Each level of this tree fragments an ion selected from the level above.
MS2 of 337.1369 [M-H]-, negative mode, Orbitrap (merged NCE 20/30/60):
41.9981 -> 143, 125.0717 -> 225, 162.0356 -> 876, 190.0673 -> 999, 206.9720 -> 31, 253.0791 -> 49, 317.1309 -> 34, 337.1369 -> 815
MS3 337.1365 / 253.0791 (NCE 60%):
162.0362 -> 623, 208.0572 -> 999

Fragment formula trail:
C17H19F2N2O3-, minus C5H8O gives C12H11F2N2O2-
Q: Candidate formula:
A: C17H20F2N2O3
Q: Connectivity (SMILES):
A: NC(=O)C1(O)CCN(C(=O)C2(c3ccc(F)cc3F)CCC2)CC1
